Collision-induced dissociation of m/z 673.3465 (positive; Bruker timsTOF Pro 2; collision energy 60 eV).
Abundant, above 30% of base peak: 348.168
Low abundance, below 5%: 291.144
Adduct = [2M+Na]+
Formula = C19H23N3O2
Fragments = 348.168 C19H23N3NaO2+
Rdbe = 10
